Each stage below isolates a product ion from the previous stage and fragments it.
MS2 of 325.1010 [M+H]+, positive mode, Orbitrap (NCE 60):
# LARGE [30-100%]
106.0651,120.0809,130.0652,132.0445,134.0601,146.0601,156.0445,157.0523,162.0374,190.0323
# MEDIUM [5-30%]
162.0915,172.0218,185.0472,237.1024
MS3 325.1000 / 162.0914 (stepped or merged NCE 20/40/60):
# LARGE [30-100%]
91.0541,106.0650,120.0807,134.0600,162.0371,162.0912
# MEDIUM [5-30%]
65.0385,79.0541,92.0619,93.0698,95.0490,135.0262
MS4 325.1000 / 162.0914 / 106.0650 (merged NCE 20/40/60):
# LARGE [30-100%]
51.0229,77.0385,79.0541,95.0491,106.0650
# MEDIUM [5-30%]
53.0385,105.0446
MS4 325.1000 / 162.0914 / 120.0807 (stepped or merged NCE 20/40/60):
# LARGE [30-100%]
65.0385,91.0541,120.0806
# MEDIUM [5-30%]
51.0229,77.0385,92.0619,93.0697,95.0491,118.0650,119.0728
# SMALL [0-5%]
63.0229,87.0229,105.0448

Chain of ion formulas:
C18H17N2O2S+, minus C8H5NOS gives C10H12NO+, minus C3H4O gives C7H8N+
C18H17N2O2S+, minus C8H5NOS gives C10H12NO+, minus C2H2O gives C8H10N+
FORMULA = C18H16N2O2S
SMILES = Cc1ccc(N2C(=O)CCSC23C(=O)Nc2ccccc23)cc1
